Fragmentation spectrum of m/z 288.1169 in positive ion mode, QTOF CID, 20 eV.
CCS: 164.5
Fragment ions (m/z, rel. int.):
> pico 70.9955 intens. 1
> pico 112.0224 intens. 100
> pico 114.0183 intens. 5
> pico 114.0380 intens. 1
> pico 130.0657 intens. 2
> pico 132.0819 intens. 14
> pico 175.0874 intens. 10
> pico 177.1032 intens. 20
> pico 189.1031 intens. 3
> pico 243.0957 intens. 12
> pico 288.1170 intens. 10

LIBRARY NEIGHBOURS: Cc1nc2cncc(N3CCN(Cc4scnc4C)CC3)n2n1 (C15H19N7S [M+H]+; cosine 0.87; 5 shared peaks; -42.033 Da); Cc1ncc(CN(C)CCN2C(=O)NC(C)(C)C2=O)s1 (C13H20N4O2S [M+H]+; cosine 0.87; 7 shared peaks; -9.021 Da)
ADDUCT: [M+H]+
FORMULA: C15H17N3OS
FRAGMENTS: 177.1032 C10H13N2O+; 132.0819 C9H10N+; 112.0224 C5H6NS+
SMILES: Cc1ncc(CN2Cc3ccccc3CC2C(N)=O)s1
